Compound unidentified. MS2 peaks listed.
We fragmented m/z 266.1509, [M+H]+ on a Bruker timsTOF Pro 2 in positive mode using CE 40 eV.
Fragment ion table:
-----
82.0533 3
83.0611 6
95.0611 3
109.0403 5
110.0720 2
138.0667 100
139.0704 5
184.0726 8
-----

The [M+H]+ assignment implies a neutral mass of 266.1509 - 1.0073 = 265.1436 Da.
Neutral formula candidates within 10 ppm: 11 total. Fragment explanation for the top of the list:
C11H24NO4P -2.5 ppm, 90%
C12H24ClNO3 -3.2 ppm, 86%
C13H19N3O3 +3.7 ppm, 96%
C11H16FN7 -5.7 ppm, 93%
Second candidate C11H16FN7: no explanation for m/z 109.0403. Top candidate C13H19N3O3: C5H5N2O+.
Preferred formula C13H19N3O3 -- +3.7 ppm, RDBE 6, strongest fragment support.
Observed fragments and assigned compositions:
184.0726 C7H10N3O3+, loss of C6H10
138.0667 C6H8N3O+, loss of C7H12O2
109.0403 C5H5N2O+, loss of C8H15NO2
83.0611 C4H7N2+, loss of C9H13NO3
82.0533 C4H6N2+, loss of C9H14NO3
Substructures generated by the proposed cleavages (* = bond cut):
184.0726 *N(CC(=O)O)C(=O)c1cncn1C
138.0667 *CN(*)C(=O)c1cncn1C
109.0403 *C(=O)c1cncn1C
83.0611 *c1cncn1C
ID: Cn1cncc1C(=O)N(CC(=O)O)C1CCCCC1  FORMULA: C13H19N3O3
